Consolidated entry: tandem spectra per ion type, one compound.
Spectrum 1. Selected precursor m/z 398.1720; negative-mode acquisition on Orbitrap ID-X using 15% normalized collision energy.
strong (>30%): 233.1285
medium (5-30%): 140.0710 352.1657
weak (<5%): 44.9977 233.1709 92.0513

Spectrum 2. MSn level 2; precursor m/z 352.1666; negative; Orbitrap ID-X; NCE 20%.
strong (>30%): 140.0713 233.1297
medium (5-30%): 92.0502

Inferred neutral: 353.1738 from 398.1720 as [M+HCOO]-, 353.1739 from 352.1666 as [M-H]-
FORMULA	C20H23N3O3
FRAGMENTS	from the [M+HCOO]- precursor, 352.1657 C20H22N3O3-; 233.1285 C13H17N2O2-
SMILES	O=C(Nc1ccccc1)NC1CCCC(OC(=O)Nc2ccccc2)C1
